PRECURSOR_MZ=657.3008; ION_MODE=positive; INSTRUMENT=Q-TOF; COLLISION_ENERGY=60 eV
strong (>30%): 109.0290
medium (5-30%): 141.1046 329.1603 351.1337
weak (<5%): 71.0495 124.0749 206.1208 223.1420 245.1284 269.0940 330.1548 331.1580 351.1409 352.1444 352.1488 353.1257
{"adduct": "[2M+H]+", "formula": "C15H24N2O4S", "fragments": "206.1208 C9H20NO2S+, 109.0290 C6H5O2+", "smiles": "Cc1occc1C(=O)N1CCCC(CNS(=O)(=O)C(C)C)C1"}
